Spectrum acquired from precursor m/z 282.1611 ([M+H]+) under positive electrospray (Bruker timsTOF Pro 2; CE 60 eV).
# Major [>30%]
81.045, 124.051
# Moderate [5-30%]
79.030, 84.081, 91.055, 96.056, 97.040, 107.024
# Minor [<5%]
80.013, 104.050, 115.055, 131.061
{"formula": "C17H19N3O", "smiles": "O=C(NC1(Cc2ccccc2)CCCC1)c1ccnnc1", "name": "N-(1-benzylcyclopentyl)pyridazine-4-carboxamide"}
